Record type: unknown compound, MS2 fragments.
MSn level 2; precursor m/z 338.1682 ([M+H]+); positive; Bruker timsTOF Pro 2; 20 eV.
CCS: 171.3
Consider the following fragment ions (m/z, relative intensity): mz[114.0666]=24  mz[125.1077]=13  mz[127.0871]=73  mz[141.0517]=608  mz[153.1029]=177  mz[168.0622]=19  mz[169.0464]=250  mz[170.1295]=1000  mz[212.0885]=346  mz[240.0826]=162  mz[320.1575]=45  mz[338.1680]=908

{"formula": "C17H21F2N3O2", "smiles": "CC(NC(=O)CCc1cccc(F)c1F)c1nc(C(C)(C)C)no1"}
